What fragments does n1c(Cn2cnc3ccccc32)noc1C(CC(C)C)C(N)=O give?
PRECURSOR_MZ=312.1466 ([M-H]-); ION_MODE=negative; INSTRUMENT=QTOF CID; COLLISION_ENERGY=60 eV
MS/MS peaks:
66.034 | 2; 80.049 | 6 "C5H6N-"; 82.065 | 23 "C5H8N-"; 84.009 | 12; 95.025 | 62; 96.009 | 14; 117.046 | 100 "C7H5N2-"; 127.088 | 3; 138.031 | 44 "C5H4N3O2-"
